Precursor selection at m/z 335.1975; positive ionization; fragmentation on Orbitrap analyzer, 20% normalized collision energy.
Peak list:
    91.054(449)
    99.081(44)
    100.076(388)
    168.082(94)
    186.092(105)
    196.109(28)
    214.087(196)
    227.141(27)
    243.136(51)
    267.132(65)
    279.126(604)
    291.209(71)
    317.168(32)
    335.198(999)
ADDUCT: [M+H]+
FORMULA: C18H26N2O4
SMILES: O=C(OCc1ccccc1)N1CCCC(O)(CN2CCOCC2)C1
